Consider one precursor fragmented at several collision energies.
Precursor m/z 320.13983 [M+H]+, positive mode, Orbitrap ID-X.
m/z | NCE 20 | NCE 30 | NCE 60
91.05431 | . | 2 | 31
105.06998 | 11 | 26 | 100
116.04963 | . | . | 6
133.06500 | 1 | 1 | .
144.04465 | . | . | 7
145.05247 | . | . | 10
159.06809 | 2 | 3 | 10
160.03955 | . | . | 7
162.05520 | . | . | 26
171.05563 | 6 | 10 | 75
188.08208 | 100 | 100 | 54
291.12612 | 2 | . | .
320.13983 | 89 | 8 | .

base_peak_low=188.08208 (C10H10N3O+); base_peak_high=105.06998 (C8H9+)
FRAGMENTS: 188.08208 C10H10N3O+, 171.05563 C10H7N2O+, 105.06998 C8H9+, 91.05431 C7H7+
FORMULA: C19H17N3O2
SMILES: O=C(CCc1ccccc1)NN=Cc1ccc2cccc(O)c2n1
